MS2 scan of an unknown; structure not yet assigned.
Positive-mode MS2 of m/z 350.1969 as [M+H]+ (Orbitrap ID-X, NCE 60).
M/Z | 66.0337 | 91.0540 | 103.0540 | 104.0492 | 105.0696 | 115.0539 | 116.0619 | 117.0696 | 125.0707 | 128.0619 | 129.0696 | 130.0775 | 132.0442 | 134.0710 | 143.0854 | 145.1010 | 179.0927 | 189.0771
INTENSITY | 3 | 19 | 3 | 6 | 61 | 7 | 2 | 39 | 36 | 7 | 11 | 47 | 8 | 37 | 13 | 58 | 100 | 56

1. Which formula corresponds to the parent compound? C20H23N5O
2. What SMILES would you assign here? Cc1cc(C)n2nc(CC(=O)N3CCCC3c3ccccc3C)nc2n1
